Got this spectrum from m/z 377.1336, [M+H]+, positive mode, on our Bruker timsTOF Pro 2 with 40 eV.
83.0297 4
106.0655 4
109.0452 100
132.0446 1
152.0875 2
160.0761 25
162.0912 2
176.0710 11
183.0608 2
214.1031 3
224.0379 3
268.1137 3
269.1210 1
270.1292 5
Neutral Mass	376.1257
Candidate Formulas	C19H21FN2O3S (+1.7 ppm), C12H24ClF2N4O3P (+5.5 ppm), C10H21FN4O10 (+5.7 ppm), C23H21O3P (+9.3 ppm), C14H19ClF2N6O2 (+9.9 ppm); 130 CHNOPSFCl formulas within 10 ppm
Formula	C19H21FN2O3S
Fragments	224.0379 C10H10NO3S+, 160.0761 C10H10NO+, 109.0452 C7H6F+, 106.0655 C7H8N+
Diagnostic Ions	109.0452 = fluorobenzyl
Smiles	C1CC(=O)N(c2ccc(S(=O)(=O)N(CC)Cc3cccc(F)c3)cc2)C1
